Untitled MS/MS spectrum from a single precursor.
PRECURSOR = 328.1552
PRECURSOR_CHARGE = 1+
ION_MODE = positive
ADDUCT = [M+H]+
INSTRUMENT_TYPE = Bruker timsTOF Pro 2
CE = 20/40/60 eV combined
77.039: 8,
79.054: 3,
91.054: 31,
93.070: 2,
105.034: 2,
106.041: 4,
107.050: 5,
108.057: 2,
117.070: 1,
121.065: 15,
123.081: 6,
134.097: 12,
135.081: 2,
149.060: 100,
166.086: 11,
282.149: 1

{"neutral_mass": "327.1471", "precursor_ion": "C19H22NO4+", "fragments": "166.086 C9H12NO2+; 149.060 C9H9O2+; 134.097 C9H12N+; 123.081 C8H11O+; 121.065 C8H9O+; 107.050 C7H7O+; 91.054 C7H7+; 77.039 C6H5+", "diagnostic_ions": "77.039 = phenyl", "formula": "C19H21NO4", "rdbe": "10", "groups": "carboxylic acid, amide, methoxy, benzene ring", "name": "2-[(3-methoxy-4-methylphenyl)formamido]-2-phenylbutanoic acid", "smiles": "CCC(NC(=O)c1ccc(C)c(OC)c1)(C(=O)O)c1ccccc1"}
